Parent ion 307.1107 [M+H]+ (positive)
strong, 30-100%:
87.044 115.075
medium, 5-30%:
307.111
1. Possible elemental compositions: C15H18N2O3S (-1.3 ppm), C8H21ClFN4O3P (+3.4 ppm), C11H21ClF2O5 (-3.7 ppm); 28 CHNOPSFCl formulas within 5 ppm
2. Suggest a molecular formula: C15H18N2O3S
3. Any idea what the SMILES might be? CCOC(=O)CCCSc1nc2ccccc2c(=O)n1C
4. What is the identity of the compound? ethyl 4-[(3-methyl-4-oxo-3,4-dihydroquinazolin-2-yl)sulfanyl]butanoate
5. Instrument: Orbitrap ID-X
6. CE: 20% (normalized)
